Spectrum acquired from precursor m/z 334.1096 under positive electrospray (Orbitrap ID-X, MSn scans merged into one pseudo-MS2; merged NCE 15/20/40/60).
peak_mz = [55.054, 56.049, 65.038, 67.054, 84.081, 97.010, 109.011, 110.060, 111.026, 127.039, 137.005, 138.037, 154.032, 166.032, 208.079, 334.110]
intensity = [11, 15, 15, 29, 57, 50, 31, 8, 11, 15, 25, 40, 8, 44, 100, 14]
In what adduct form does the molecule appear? [M+H]+. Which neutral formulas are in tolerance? C12H20ClN5O2S (-0.9 ppm), C15H21F2NOS2 (-2.8 ppm), C17H19NO4S (-3.5 ppm), C8H21FN5O4PS (-3.8 ppm), C13H15N7O2S (+4.6 ppm); 34 CHNOPSFCl formulas within 5 ppm. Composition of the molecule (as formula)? C17H19NO4S. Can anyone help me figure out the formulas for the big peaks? 208.079 C11H14NOS+, 97.010 C5H5S+, 84.081 C5H10N+. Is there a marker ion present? 84.081 = tetrahydropyridinium (piperidine type). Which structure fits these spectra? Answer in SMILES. o1c(C)cc(OC2CCN(C(=O)Cc3ccsc3)CC2)cc1=O.
